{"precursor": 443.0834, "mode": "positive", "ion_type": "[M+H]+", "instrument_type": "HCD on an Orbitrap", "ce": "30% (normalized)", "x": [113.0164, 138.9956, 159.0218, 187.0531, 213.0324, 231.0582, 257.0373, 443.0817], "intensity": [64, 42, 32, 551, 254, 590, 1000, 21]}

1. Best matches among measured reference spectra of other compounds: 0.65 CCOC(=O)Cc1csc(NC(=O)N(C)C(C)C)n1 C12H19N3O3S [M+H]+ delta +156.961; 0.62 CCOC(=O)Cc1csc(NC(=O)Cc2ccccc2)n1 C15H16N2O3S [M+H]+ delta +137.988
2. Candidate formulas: C20H18N4O4S2 (-1.9 ppm), C14H23ClF3O8P (-2.2 ppm), C12H23Cl2F2N4O5P (+2.3 ppm), C12H26Cl2FN4O4PS (-2.8 ppm); 176 CHNOPSFCl formulas within 5 ppm
3. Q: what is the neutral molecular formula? C20H18N4O4S2
4. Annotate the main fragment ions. 213.0324 C8H9N2O3S+, 187.0531 C7H11N2O2S+, 159.0218 C5H7N2O2S+, 138.9956 C5H3N2OS+, 113.0164 C4H5N2S+
5. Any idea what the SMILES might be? CCOC(=O)Cc1csc(NC(=O)c2sc3nc4ccc(OC)cc4cc3c2N)n1
